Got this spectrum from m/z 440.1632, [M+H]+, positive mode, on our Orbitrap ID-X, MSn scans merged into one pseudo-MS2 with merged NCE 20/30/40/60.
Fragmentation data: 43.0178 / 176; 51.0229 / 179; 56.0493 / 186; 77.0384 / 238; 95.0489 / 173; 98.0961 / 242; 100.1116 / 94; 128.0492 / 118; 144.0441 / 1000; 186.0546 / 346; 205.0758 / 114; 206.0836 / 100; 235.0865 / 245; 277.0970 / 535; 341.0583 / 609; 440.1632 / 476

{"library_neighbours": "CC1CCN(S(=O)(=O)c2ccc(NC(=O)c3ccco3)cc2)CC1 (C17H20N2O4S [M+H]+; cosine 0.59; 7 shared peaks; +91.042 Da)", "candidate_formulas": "C23H25N3O4S (-1.5 ppm), C21H19F2N7O2 (-2.1 ppm), C19H27ClN5O3P (+4.4 ppm), C16H32Cl2FNO7 (+4.4 ppm); 100 CHNOPSFCl formulas within 5 ppm", "formula": "C23H25N3O4S", "precursor_ion": "C23H26N3O4S+", "fragments": "341.0583 C17H13N2O4S+, 277.0970 C17H13N2O2+, 186.0546 C11H8NO2+", "diagnostic_ions": "77.0384 = phenyl", "smiles": "Cc1onc(-c2ccccc2)c1C(=O)Nc1ccc(S(=O)(=O)N2CCC(C)CC2)cc1"}
